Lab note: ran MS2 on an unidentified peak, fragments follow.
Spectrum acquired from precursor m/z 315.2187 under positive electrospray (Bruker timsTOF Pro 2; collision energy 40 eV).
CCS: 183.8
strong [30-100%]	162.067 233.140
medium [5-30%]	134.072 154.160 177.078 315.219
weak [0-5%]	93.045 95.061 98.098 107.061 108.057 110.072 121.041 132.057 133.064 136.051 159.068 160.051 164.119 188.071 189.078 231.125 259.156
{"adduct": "[M+H]+", "formula": "C18H26N4O", "groups": "amide, pyridine", "smiles": "Cc1nnc2ccc(C(=O)N(CC(C)C)C3CCCCC3)cn12", "name": "N-cyclohexyl-3-methyl-N-(2-methylpropyl)-[1,2,4]triazolo[4,3-a]pyridine-6-carboxamide"}
